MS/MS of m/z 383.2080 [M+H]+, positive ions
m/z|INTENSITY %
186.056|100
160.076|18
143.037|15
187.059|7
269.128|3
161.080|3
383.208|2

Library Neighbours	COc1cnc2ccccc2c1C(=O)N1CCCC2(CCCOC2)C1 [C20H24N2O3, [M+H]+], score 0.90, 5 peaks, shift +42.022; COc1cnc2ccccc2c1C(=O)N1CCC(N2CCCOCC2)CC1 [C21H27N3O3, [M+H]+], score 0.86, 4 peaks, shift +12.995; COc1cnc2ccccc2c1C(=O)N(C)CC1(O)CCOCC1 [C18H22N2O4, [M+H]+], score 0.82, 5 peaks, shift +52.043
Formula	C21H26N4O3
Fragments	269.128 C16H17N2O2+; 186.056 C11H8NO2+; 160.076 C10H10NO+
Smiles	CCN1CCN(C2CCN(C(=O)c3c(OC)cnc4ccccc34)CC2)C1=O
Name	1-ethyl-3-[1-(3-methoxyquinoline-4-carbonyl)piperidin-4-yl]imidazolidin-2-one
Instrument	Bruker timsTOF Pro 2
Collision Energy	40 eV
Ccs	193.6
